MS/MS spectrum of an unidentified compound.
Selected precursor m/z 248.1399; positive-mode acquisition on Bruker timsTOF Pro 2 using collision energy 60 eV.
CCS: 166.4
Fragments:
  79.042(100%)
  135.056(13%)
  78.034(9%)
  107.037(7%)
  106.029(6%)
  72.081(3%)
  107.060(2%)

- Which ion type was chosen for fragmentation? [M+H]+
- Ion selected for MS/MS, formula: C13H18N3O2+
- Label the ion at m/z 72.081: C4H10N+
- what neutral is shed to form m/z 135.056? C6H11NO
- what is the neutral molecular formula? C13H17N3O2
- What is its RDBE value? 7
- What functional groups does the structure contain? amide; pyridine; pyrrolidine
- What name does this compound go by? N-[3-oxo-3-(pyrrolidin-1-yl)propyl]pyridine-4-carboxamide
- Proposed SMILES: O=C(NCCC(=O)N1CCCC1)c1ccncc1
